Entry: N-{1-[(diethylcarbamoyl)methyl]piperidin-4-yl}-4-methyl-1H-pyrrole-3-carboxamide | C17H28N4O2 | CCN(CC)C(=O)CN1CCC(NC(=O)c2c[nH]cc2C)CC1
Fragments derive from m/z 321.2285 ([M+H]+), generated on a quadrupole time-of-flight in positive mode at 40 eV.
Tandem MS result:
[70.065,19],[86.096,3],[96.081,13],[108.045,100],[113.108,28],[177.102,3],[197.165,6],[214.191,6]
CCS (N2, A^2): 183.6
